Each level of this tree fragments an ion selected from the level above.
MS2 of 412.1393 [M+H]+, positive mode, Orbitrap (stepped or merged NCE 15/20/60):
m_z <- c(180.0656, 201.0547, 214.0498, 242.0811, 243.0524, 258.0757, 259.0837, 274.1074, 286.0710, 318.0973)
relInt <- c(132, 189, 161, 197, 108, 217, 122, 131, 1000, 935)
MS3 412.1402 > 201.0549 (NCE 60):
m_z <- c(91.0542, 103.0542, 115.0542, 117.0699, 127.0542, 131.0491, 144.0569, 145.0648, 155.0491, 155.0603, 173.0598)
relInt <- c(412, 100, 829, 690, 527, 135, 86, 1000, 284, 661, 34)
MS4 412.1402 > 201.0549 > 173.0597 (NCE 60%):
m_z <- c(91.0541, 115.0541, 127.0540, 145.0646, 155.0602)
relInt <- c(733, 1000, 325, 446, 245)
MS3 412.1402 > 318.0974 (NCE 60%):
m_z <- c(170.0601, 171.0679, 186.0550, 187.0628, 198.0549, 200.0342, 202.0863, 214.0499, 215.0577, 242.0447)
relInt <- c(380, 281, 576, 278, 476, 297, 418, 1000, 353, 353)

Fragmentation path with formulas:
C22H22NO7+ -(C10H13NO4)-> C12H9O3+ -(CO)-> C11H9O2+
C22H22NO7+ -(C6H6O)-> C16H16NO6+
Formula	C22H21NO7
Class	Benzenoids > Benzene and substituted derivatives > Anilides
Smiles	COc1cc(C(=O)OC)c(NC(=O)c2ccoc2COc2ccccc2)cc1OC
